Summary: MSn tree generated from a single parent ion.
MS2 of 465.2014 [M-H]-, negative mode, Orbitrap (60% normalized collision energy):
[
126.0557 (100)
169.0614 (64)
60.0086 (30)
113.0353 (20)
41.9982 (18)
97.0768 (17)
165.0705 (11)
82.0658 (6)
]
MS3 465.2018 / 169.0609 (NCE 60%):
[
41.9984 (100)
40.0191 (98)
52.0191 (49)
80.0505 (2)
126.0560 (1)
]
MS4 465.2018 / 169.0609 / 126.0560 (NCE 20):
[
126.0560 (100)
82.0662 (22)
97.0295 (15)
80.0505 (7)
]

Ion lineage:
C26H29N2O6-, minus C19H20O3 gives C7H9N2O3-, minus CHNO gives C6H8NO2-
{"formula": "C26H30N2O6", "smiles": "CC(C)(C)OC(=O)NC1(C(=O)O)CCN(C(=O)OCC2c3ccccc3-c3ccccc32)CC1"}
